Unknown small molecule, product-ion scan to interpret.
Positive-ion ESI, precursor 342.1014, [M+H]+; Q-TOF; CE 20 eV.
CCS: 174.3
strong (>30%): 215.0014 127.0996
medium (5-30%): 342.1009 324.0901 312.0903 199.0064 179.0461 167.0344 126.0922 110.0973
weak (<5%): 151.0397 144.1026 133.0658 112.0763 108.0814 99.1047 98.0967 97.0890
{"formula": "C15H19NO6S", "smiles": "CC1(C)OCC2CC21NS(=O)(=O)c1ccc(OCC(=O)O)cc1"}
